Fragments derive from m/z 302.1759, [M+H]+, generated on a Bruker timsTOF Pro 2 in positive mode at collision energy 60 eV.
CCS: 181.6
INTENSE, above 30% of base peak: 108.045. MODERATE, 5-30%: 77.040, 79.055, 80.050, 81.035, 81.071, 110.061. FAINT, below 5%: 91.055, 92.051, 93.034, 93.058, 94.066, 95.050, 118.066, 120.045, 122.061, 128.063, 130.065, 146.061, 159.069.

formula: C18H23NO3
smiles: O=C(Nc1ccc(OC2CCCCC2O)cc1)C1CC=CC1
